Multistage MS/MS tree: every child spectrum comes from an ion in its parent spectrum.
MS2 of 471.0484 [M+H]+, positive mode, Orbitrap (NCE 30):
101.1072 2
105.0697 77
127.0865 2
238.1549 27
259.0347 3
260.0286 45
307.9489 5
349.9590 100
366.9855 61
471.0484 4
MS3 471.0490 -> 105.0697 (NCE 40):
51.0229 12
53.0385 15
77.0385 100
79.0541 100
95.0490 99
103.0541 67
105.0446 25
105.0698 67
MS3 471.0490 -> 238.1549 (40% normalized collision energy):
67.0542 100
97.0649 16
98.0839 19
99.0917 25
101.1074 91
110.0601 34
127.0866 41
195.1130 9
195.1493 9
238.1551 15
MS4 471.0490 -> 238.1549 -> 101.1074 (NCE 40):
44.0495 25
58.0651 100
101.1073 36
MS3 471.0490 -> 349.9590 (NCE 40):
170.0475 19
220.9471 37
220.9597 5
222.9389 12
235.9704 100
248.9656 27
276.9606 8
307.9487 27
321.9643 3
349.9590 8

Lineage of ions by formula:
C21H20BrN4O2S+ -(C13H11BrN4O2S)-> C8H9+
C21H20BrN4O2S+ -(C8H11N)-> C13H9BrN3O2S+
- Provide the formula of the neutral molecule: C21H19BrN4O2S
- Name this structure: 2-{[5-(5-bromo-1-benzofuran-2-yl)-4-methyl-4H-1,2,4-triazol-3-yl]sulfanyl}-N-(1-phenylethyl)acetamide
- SMILES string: CC(NC(=O)CSc1nnc(-c2cc3cc(Br)ccc3o2)n1C)c1ccccc1
